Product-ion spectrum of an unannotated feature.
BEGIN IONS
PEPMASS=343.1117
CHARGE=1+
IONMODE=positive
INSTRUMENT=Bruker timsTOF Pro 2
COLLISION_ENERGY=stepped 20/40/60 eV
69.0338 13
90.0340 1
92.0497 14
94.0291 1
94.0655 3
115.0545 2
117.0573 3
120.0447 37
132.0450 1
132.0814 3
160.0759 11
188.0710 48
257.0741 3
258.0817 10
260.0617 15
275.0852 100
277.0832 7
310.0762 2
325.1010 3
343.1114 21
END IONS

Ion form [M+H]+; neutral M computed as 343.1117 - 1.0073 = 342.1044.
Of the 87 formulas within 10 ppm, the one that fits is C18H18N2O3S (+1.8 ppm, RDBE 11).
Interpreting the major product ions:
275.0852 C14H15N2O2S+, loss of C4H4O
260.0617 C13H12N2O2S+, loss of C5H7O
258.0817 C14H14N2OS+, loss of C4H5O2
188.0710 C11H10NO2+, loss of C7H9NOS
160.0759 C10H10NO+, loss of C8H9NO2S
120.0447 C7H6NO+, loss of C11H13NO2S
117.0573 C8H7N+, loss of C10H12NO3S
92.0497 C6H6N+, loss of C12H13NO3S
69.0338 C4H5O+, loss of C14H14N2O2S
Bond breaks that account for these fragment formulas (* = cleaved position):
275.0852 *Nc1cccc(C(=O)Nc2ccc(S(C)=O)cc2)c1
260.0617 *Nc1cccc(C(=O)Nc2ccc(S(*)=O)cc2)c1
188.0710 *C(=O)c1cccc(NC(=O)C2CC2)c1
160.0759 *c1cccc(NC(=O)C2CC2)c1
Taken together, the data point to CS(=O)c1ccc(NC(=O)c2cccc(NC(=O)C3CC3)c2)cc1 (C18H18N2O3S).
